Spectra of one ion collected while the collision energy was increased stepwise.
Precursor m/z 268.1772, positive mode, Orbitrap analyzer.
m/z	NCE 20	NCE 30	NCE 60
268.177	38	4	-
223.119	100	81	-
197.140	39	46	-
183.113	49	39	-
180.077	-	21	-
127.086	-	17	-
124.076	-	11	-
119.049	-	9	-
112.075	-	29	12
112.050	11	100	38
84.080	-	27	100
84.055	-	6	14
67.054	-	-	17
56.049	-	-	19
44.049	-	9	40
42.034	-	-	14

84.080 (C5H10N+) becomes the base peak at high energy, while 223.119 (C10H15N4O2+) holds that role at low energy.
How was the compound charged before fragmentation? [M+H]+
Formula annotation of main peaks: 223.119 C10H15N4O2+; 197.140 C9H17N4O+; 180.077 C8H10N3O2+; 127.086 C6H11N2O+; 124.076 C7H10NO+; 112.075 C6H10NO+; 112.050 C4H6N3O+; 84.080 C5H10N+
What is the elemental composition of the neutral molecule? C12H21N5O2
Propose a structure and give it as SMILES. CCNC(=O)N1CCCC(c2nc(N(C)C)no2)C1
